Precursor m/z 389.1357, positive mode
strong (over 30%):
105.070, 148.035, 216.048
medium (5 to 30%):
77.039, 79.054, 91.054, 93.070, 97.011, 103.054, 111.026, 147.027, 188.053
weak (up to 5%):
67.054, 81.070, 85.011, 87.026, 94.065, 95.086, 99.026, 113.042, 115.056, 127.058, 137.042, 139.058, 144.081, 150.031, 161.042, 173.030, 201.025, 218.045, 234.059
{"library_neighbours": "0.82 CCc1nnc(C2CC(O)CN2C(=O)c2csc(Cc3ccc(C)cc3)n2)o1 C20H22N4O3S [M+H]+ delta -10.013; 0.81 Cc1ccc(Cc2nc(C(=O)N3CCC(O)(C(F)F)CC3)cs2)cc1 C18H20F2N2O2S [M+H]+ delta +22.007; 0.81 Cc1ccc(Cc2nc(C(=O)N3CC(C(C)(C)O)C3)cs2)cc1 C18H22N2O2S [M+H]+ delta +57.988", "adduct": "[M+H]+", "formula": "C20H24N2O2S2", "smiles": "Cc1ccc(Cc2nc(C(=O)NC3CCOC4(CCSC4)C3)cs2)cc1", "instrument": "Bruker timsTOF Pro 2", "collision_energy": "60 eV", "ccs": "202.3"}
